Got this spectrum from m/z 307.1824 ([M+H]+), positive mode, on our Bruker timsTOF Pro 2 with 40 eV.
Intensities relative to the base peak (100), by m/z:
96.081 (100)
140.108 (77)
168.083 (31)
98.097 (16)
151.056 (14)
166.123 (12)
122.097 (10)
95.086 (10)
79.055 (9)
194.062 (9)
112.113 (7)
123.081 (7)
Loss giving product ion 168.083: C8H13NO. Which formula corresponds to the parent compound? C17H23FN2O2. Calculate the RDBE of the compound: 7. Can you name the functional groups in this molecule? amide, secondary amine, benzene ring, aryl fluoride. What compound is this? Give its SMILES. O=C(CC1CCCNCC1)N1CCOc2cc(F)ccc2C1. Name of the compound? 2-(azepan-4-yl)-1-(8-fluoro-2,3,4,5-tetrahydro-1,4-benzoxazepin-4-yl)ethan-1-one.
